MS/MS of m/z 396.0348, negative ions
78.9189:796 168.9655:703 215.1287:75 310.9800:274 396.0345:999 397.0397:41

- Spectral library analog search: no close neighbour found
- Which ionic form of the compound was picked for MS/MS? [M-H]-
- Which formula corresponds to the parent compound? C19H16BrN3O2
- Neutral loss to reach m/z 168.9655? C12H9N3O2
- Count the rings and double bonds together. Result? 13
- Best-matching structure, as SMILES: O=C(Cc1ccc(Br)cc1)Nc1cccc(-c2noc(C3CC3)n2)c1
- MS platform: Bruker timsTOF Pro 2
- CE: 20/40/60 eV combined
- CCS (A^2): 207.3
